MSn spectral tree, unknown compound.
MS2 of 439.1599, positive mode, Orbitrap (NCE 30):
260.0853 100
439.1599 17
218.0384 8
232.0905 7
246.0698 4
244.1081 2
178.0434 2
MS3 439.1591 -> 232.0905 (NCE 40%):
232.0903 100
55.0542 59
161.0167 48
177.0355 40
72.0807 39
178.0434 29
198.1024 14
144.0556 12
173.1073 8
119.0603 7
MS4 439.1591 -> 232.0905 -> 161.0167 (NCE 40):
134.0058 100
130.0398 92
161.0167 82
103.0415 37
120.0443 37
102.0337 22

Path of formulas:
C23H24FN4O2S+ -(C11H10FNO2)-> C12H14N3S+
adduct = [M+H]+
formula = C23H23FN4O2S
smiles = CCC(SC1=Nc2ccccc2C2=NC(C(C)C)C(=O)N12)C(=O)Nc1ccc(F)cc1
